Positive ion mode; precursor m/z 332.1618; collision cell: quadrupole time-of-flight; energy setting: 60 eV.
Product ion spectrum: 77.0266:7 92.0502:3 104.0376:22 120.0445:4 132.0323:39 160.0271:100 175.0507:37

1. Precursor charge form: [M+H]+
2. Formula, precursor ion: C17H22N3O4+
3. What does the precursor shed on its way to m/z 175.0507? C8H15NO2
4. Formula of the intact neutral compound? C17H21N3O4
5. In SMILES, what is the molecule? N1(C(=O)c2cnn3cccc(OC)c23)CCCC(C(=O)OCC)C1
